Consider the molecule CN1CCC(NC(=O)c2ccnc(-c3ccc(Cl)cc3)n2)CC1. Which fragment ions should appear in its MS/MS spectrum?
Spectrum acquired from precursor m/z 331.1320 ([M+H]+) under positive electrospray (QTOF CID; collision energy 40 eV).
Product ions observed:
peak_list = [(70.066,66,"C4H8N+"),(96.081,76,"C6H10N+"),(98.097,999,"C6H12N+"),(141.103,40,"C7H13N2O+"),(189.022,166,"C10H6ClN2+"),(191.039,60,"C10H8ClN2+"),(216.033,34,"C11H7ClN3+"),(272.060,27,"C14H11ClN3O+"),(331.131,26,"C17H20ClN4O+")]
